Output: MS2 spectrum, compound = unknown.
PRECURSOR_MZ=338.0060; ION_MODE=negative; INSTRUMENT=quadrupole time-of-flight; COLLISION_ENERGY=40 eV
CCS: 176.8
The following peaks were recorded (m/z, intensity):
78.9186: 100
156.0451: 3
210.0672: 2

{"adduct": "[M-H]-", "formula": "C12H11BrFN5O", "smiles": "c12c(F)cc(Br)cc1CCN(C(=O)Cn1cnnn1)C2"}
